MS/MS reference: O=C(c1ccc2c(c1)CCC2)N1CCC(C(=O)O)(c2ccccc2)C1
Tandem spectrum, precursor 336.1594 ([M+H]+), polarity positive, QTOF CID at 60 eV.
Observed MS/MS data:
# m/z	relative abundance	ion
91.0554	41	C7H7+
115.0552	100	C9H7+
117.0707	91	C9H9+
145.0666	69	C10H9O+
